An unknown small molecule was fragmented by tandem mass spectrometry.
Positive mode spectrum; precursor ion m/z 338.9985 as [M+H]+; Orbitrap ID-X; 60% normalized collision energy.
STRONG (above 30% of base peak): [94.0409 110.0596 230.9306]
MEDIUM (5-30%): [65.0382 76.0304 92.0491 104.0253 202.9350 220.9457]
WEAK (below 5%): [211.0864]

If [M+H]+ is correct, the neutral compound is 338.9985 - 1.0073 = 337.9912 Da.
The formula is C13H11IN2O (-1.1 ppm, RDBE 9).
Consistent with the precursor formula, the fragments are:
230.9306 C7H4IO+, loss of C6H8N2
202.9350 C6H4I+, loss of C7H8N2O
104.0253 C7H4O+, loss of C6H8IN2
92.0491 C6H6N+, loss of C7H6INO
76.0304 C6H4+, loss of C7H8IN2O
Substructures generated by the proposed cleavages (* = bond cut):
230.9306 *C(=O)c1ccccc1I
202.9350 *c1ccccc1I
104.0253 *C(=O)c1ccccc1*
92.0491 *c1ncccc1C
The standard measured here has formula C13H11IN2O and structure O=C(Nc1ncccc1C)c1ccccc1I.
